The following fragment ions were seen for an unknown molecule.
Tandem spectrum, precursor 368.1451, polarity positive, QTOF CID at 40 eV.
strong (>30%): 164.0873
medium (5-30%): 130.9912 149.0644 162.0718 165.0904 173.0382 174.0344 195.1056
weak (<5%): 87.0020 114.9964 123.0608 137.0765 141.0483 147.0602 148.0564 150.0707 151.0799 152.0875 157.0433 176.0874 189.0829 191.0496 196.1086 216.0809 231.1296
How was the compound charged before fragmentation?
[M+H]+
Provide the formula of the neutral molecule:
C17H22FN3O3S
Identify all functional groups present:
sulfonamide; benzene ring; morpholine; imidazole; aryl fluoride
Suggested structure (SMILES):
Cc1cc(C2CN(S(=O)(=O)c3cn(C(C)C)cn3)CCO2)ccc1F
